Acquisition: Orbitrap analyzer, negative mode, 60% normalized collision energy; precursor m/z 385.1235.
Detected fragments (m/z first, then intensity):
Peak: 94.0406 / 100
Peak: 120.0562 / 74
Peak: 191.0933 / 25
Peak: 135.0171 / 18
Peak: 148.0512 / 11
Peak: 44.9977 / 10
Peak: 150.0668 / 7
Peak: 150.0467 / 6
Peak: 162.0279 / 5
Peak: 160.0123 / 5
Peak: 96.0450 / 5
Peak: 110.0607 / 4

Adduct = [M+HCOO]-
Formula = C14H15F3N6O
Smiles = O=C(C1CCc2n[nH]nc2C1)N1CCn2c(cnc2C(F)(F)F)C1
